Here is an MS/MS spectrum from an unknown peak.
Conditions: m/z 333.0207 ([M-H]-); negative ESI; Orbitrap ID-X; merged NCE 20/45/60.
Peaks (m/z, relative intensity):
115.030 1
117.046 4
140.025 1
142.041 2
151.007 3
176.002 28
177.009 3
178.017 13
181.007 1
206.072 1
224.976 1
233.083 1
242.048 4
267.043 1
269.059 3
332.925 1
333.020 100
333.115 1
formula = C14H11ClN4O2S
class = Benzenoids > Benzene and substituted derivatives > Benzenesulfonamides
smiles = c1(S(=O)(=O)Nc2cnc3c(Cl)cccc3n2)ccc(N)cc1
name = Chlorsulfaquinoxaline
